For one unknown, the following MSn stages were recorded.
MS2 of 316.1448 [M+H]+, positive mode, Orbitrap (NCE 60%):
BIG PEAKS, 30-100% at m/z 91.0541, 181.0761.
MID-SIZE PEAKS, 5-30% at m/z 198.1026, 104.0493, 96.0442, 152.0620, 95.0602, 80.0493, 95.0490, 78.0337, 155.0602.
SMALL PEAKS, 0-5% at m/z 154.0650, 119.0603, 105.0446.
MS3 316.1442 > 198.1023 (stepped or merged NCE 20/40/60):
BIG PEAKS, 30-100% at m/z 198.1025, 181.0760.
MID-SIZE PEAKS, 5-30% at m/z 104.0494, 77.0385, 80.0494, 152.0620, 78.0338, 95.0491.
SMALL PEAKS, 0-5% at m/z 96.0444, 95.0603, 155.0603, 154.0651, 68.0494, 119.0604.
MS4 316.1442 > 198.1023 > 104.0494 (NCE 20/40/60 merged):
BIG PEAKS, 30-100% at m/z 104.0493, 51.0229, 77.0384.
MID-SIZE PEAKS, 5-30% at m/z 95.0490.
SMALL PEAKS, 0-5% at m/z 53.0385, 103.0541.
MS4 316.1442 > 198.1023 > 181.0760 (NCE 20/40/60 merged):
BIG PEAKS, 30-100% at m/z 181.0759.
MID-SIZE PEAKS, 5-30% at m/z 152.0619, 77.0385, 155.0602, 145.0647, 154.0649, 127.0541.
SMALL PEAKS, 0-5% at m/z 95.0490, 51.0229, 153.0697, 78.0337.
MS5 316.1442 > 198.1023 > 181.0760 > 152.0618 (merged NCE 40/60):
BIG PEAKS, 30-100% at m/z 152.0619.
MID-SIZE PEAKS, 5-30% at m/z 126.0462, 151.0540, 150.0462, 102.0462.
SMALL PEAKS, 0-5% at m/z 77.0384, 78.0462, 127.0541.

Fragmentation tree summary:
C20H18N3O+ -(C8H6O)-> C12H12N3+ -(C5H6N2)-> C7H6N+
C20H18N3O+ -(C8H6O)-> C12H12N3+ -(H3N)-> C12H9N2+ -(HN2)-> C12H8+
formula	C20H17N3O
smiles	O=C(Cc1ccccc1)NN=C(c1ccccc1)c1cccnc1
